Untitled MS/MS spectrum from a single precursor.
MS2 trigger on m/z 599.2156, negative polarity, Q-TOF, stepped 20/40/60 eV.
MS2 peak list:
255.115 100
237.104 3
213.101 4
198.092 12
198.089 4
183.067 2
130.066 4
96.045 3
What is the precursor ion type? [2M-H]-. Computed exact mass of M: 300.1110. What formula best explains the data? C16H16N2O4. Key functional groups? carboxylic acid; amide; benzene ring. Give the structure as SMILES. Cc1noc(C)c1C(=O)N1CCc2ccccc2C1C(=O)O.
